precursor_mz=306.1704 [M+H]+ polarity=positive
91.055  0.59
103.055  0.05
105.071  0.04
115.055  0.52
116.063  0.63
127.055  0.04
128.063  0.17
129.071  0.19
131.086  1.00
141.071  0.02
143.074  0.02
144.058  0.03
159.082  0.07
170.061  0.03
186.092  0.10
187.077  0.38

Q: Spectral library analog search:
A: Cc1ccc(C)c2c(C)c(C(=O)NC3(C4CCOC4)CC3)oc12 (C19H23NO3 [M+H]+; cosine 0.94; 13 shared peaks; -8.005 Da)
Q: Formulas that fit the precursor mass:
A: C17H23NO4 (+1.4 ppm), C15H25F2NOS (+2.1 ppm), C11H24N5O3P (+4.7 ppm), C10H20FN7O3 (+6.4 ppm), C15H22F3NO2 (+9.4 ppm); 18 CHNOPSFCl formulas within 10 ppm
Q: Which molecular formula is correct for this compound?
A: C17H23NO4
Q: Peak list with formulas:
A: 131.086 C10H11+, 116.063 C9H8+, 115.055 C9H7+
Q: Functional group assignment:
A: amide, methoxy, benzene ring, furan
Q: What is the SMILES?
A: COCC(COC)NC(=O)c1oc2c(C)ccc(C)c2c1C
Q: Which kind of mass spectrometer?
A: Bruker timsTOF Pro 2
Q: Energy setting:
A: 60 eV
Q: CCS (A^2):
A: 172.3
